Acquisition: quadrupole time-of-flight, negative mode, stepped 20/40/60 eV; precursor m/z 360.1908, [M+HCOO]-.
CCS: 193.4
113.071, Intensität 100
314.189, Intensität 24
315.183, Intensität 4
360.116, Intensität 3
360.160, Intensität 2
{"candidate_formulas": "C10H26FN5O5 (+2.5 ppm), C13H25N5O4 (+6.2 ppm), C18H25N3O2 (-6.6 ppm); 16 CHNOPSFCl formulas within 10 ppm", "formula": "C18H25N3O2", "fragments": "314.189 C18H24N3O2-; 113.071 C5H9N2O-", "rdbe": "8", "groups": "amide; urea; benzene ring; pyrrolidine", "smiles": "CC(NC(=O)N1CCC(C(N)=O)C1)c1ccc2c(c1)CCCC2", "name": "N1-[1-(5,6,7,8-tetrahydronaphthalen-2-yl)ethyl]pyrrolidine-1,3-dicarboxamide"}
